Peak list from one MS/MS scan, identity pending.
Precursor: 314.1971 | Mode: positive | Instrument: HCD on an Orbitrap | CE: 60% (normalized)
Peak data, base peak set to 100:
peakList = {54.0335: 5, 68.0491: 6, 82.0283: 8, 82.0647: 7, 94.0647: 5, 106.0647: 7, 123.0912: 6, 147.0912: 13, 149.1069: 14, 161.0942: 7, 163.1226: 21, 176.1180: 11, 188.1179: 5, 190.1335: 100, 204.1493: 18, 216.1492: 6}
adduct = [M+H]+
formula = C17H23N5O
smiles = Cc1nc(C2CC2)nc(N2CCN(Cc3cocn3)CC2)c1C
name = 2-cyclopropyl-4,5-dimethyl-6-{4-[(1,3-oxazol-4-yl)methyl]piperazin-1-yl}pyrimidine
